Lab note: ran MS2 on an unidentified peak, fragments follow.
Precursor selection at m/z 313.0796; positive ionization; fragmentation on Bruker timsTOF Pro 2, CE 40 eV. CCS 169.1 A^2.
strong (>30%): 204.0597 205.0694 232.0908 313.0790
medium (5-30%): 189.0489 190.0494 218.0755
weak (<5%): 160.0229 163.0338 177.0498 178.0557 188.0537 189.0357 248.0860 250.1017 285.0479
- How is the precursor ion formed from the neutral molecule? [M+H]+
- What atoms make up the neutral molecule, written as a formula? C12H16N4O2S2
- Putative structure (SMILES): NS(=O)(=O)CCNc1ncnc2sc3c(c12)CCCC3
